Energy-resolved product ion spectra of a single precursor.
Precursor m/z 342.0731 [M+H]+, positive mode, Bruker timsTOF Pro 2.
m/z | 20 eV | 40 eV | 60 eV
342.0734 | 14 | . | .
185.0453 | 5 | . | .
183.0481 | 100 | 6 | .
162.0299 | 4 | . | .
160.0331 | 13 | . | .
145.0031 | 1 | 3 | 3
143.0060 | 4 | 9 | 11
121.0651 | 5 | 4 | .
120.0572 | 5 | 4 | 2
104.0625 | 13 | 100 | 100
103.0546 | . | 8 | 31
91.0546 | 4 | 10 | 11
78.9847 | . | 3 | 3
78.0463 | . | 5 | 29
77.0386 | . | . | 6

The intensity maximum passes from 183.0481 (C9H11O2S+) at low energy to 104.0625 (C8H8+) at high energy.
- For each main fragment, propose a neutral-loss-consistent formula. 183.0481 C9H11O2S+, 160.0331 C7H8ClFN+, 143.0060 C7H5ClF+, 104.0625 C8H8+, 103.0546 C8H7+, 91.0546 C7H7+, 78.0463 C6H6+
- What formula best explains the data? C16H17ClFNO2S
- What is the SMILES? CS(=O)(=O)CC(NCc1cc(F)ccc1Cl)c1ccccc1
